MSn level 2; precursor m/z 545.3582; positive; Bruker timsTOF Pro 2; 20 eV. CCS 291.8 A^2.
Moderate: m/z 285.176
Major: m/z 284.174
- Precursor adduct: [2M+Na]+
- Neutral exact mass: 261.1841
- Which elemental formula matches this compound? C15H23N3O
- Major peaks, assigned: 284.174 C15H23N3NaO+
- What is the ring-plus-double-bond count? 6
